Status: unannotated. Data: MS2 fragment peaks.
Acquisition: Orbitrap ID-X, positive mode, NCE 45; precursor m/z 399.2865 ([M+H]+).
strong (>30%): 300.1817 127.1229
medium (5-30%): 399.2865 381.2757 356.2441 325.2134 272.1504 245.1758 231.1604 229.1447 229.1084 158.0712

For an [M+H]+ ion, the uncharged species has mass 399.2865 - 1.0073 = 398.2792 Da.
14 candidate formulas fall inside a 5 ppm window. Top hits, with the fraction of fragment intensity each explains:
C18H39FN2O6 0.0 ppm, 63%
C22H34N6O -0.5 ppm, 100%
C14H38N8O3S +1.2 ppm, 69%
Best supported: C22H34N6O, mass error -0.5 ppm, RDBE 9.
Fragment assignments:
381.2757 C22H33N6+, loss of water (H2O)
300.1817 C16H22N5O+, loss of C6H13N
231.1604 C13H19N4+, loss of C9H16N2O
229.1447 C13H17N4+, loss of C9H18N2O
127.1229 C7H15N2+, loss of C15H20N4O
Assign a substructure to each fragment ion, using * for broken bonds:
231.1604 *c1nc(N(CC)CC)c2c(C)cc(C)nc2n1
229.1447 *c1nc(N(CC)CC)c2c(C)cc(C)nc2n1
Spectrum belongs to N,N-DIETHYL-5,7-DIMETHYL-2-[4-(2-METHYLPROPYL)PIPERAZINE-1-CARBONYL]PYRIDO[2,3-D]PYRIMIDIN-4-AMINE (C22H34N6O); structure given as n1c(C(=O)N2CCN(CC(C)C)CC2)nc(N(CC)CC)c2c(C)cc(C)nc12.
